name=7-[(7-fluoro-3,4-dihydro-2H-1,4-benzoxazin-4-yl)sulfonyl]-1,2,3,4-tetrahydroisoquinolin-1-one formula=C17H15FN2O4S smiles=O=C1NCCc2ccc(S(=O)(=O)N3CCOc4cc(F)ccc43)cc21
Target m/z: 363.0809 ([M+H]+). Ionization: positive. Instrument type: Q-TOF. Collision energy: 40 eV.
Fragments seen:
147.069	100
152.051	71 C8H7FNO+
153.059	39
124.057	28 C7H7FN+
104.050	16
212.039	14
165.001	8 C8H5O2S+
138.036	7 C7H8NS+
Ion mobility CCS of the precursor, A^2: 173.2
